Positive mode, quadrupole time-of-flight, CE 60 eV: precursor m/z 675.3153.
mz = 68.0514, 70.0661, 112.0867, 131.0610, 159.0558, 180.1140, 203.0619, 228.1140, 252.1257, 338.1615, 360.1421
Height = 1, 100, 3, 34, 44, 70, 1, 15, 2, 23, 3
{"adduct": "[2M+H]+", "formula": "C18H19N5O2", "precursor_ion": "C36H39N10O4+", "rdbe": "12", "groups": "amide; benzene ring; pyrrolidine; pyrazole", "name": "1-[2-(5-cyclopropyl-1,2,4-oxadiazol-3-yl)pyrrolidin-1-yl]-2-(1H-indazol-3-yl)ethan-1-one", "smiles": "O=C(Cc1n[nH]c2ccccc12)N1CCCC1c1noc(C2CC2)n1"}
